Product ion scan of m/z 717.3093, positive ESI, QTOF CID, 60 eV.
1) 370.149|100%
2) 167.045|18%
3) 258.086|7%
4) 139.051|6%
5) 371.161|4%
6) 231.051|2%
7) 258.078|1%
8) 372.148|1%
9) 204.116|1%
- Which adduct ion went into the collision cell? [2M+Na]+
- Candidate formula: C16H21N5O4
- Which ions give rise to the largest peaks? 370.149 C16H21N5NaO4+, 167.045 C7H7N2O3+, 139.051 C6H7N2O2+
- Compound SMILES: C1(c2noc(C(C)C)n2)CCCN1C(=O)Cn1ccc(=O)n(C)c1=O
